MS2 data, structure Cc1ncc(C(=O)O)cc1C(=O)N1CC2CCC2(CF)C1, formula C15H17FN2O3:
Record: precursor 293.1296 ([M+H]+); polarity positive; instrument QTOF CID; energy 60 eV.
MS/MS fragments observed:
65.039 11 C5H5+
67.018 7
80.050 84 C5H6N+
82.065 14 C5H8N+
90.034 7 C6H4N+
92.050 32 C6H6N+
108.045 79
118.030 26
120.045 16
136.040 100
164.035 19 C8H6NO3+
166.051 15 C8H8NO3+
